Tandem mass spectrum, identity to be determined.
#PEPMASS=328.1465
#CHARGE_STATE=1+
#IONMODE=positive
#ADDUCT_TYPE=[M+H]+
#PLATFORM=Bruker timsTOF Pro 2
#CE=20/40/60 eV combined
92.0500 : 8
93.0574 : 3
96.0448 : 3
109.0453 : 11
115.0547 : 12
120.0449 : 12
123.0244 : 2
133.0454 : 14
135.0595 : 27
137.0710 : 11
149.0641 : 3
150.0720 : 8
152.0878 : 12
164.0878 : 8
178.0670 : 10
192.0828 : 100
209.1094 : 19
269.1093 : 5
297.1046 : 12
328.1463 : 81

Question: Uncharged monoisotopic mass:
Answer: 327.1383
Question: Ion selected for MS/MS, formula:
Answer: C18H19FN3O2+
Question: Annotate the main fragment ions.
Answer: 209.1094 C11H14FN2O+, 192.0828 C11H11FNO+, 135.0595 C9H8F+
Question: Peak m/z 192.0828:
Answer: C11H11FNO+
Question: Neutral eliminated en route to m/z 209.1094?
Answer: C7H5NO
Question: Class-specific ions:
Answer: 109.0453 = fluorobenzyl
Question: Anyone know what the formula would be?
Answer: C18H18FN3O2
Question: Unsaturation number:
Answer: 11
Question: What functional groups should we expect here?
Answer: amide, lactam, benzene ring, pyridine, aryl fluoride
Question: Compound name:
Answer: N-[2-(4-fluorophenyl)-1-methyl-5-oxopyrrolidin-3-yl]-2-(pyridin-3-yl)acetamide
Question: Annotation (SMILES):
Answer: CN1C(=O)CC(NC(=O)Cc2cccnc2)C1c1ccc(F)cc1
